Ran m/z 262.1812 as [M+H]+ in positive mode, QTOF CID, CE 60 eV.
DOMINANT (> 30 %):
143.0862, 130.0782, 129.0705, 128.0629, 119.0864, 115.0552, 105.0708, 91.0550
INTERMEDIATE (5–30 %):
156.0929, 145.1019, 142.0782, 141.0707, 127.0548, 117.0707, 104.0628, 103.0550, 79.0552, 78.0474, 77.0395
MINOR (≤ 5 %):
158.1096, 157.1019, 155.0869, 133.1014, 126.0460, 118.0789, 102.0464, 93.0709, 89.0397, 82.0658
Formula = C16H23NO2
Groups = carboxylic acid; tertiary amine; benzene ring; piperidine
Smiles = Cc1cccc(C2CCCCN2CCC(=O)O)c1C
